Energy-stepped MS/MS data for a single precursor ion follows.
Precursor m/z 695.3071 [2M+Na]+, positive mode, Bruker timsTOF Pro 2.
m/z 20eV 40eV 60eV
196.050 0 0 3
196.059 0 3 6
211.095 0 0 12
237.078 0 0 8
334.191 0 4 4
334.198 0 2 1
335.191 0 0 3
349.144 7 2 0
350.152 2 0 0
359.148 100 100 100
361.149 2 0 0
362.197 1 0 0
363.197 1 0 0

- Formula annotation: C19H20N4O2
- Structure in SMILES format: CCn1cnnc1-c1ccccc1NC(=O)Cc1ccccc1OC
- Which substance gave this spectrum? N-[2-(4-ethyl-4H-1,2,4-triazol-3-yl)phenyl]-2-(2-methoxyphenyl)acetamide
